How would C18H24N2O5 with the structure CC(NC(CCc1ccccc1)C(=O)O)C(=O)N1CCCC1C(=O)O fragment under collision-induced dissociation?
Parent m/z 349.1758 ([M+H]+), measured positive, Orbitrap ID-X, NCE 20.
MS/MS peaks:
ion at 206.1176, 1.00 <C12H16NO2+>
ion at 303.1707, 0.19 <C17H23N2O3+>
ion at 349.1761, 0.15 <C18H25N2O5+>
ion at 116.0705, 0.10 <C5H10NO2+>
ion at 160.1121, 0.03 <C11H14N+>
ion at 102.0549, 0.03 <C4H8NO2+>
